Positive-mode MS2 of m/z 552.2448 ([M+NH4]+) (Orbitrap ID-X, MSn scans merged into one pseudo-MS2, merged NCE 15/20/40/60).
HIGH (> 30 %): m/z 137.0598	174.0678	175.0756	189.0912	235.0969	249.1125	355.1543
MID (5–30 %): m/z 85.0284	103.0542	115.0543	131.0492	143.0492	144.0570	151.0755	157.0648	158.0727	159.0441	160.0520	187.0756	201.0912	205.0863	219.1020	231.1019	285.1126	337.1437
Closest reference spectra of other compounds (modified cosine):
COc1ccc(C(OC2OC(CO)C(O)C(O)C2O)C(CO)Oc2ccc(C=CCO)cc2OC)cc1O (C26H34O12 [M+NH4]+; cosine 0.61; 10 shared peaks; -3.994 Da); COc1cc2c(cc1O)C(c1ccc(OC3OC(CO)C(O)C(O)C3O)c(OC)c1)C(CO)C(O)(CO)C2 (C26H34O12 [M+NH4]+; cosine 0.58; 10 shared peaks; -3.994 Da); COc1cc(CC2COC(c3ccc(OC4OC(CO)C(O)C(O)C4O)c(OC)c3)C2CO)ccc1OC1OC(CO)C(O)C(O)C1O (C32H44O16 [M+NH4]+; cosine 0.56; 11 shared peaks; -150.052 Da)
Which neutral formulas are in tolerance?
C39H31Cl (-0.9 ppm), C27H34O11 (+1.6 ppm), C25H30F3N6O2P (-1.9 ppm), C17H36Cl2N8O7 (+4.8 ppm); 219 CHNOPSFCl formulas within 5 ppm
Formula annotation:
C27H34O11
Annotated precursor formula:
C27H38NO11+
Assign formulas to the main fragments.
355.1543 C21H23O5+, 249.1125 C14H17O4+, 235.0969 C13H15O4+, 189.0912 C12H13O2+, 175.0756 C11H11O2+, 174.0678 C11H10O2+, 151.0755 C9H11O2+, 137.0598 C8H9O2+
Classification:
Lignans, neolignans and related compounds / Lignan glycosides
Compound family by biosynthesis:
Shikimates and Phenylpropanoids / Lignans
Inferred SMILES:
COc1ccc(C2OCC3C(c4ccc(OC5OC(CO)C(O)C(O)C5O)c(OC)c4)OCC23)cc1OC
Chemical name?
Phillyrin
